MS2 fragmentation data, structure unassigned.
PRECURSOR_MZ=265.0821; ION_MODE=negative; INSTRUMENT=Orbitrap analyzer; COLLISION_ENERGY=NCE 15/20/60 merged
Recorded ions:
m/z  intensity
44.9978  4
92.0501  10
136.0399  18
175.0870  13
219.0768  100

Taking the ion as [M+HCOO]-, the neutral mass is 265.0821 - 44.9982 = 220.0839 Da.
Accurate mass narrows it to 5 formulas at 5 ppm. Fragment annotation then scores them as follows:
C6H13ClN6O -0.2 ppm, 88%
C9H14F2N2S -3.1 ppm, 91%
C11H12N2O3 -4.1 ppm, 100%
Selected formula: C11H12N2O3 (error -4.1 ppm, RDBE 7).
Breaking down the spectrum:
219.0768 C11H11N2O3-, loss of formic acid from the adduct (CH2O2)
175.0870 C10H11N2O-, loss of C2H2O4
136.0399 C7H6NO2-, loss of C5H7NO3
92.0501 C6H6N-, loss of C6H7NO5
44.9978 CHO2-, loss of C11H12N2O3
Structural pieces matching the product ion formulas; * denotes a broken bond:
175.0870 *c1ccc(NC(=O)NC2CC2)cc1
136.0399 *Nc1ccc(C(=O)O)cc1
92.0501 *Nc1ccc(*)cc1
Best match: 4-[(cyclopropylcarbamoyl)amino]benzoic acid (C11H12N2O3), SMILES O=C(Nc1ccc(C(=O)O)cc1)NC1CC1
